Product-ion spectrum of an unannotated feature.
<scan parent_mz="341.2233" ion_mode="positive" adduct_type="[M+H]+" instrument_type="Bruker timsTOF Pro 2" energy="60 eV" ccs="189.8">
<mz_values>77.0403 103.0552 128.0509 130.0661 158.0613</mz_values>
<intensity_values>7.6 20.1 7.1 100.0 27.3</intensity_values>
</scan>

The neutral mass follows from [M+H]+ as 341.2233 - 1.0073 = 340.2160 Da.
Exam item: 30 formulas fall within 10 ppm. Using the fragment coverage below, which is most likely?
C14H28N8S +0.8 ppm, 79%
C21H28N2O2 +2.8 ppm, 100%
C16H26F2N6 -7.9 ppm, 79%
C19H27F3N2 +10.0 ppm, 79%
The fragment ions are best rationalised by C21H28N2O2 (delta +2.8 ppm, RDBE 9).
Working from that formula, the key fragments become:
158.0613 C10H8NO+, loss of C11H21NO
130.0661 C9H8N+, loss of C12H21NO2
128.0509 C9H6N+, loss of C12H23NO2
77.0403 C6H5+, loss of C15H24N2O2; phenyl
Annotated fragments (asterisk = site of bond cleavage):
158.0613 *C(=O)c1cccc2c1ccn2C
130.0661 *c1cccc2c1ccn2C
128.0509 *c1cccc2c1ccn2C
Hit: 4-[4-(cyclohexyloxy)piperidine-1-carbonyl]-1-methyl-1H-indole, C21H28N2O2, Cn1ccc2c(C(=O)N3CCC(OC4CCCCC4)CC3)cccc21
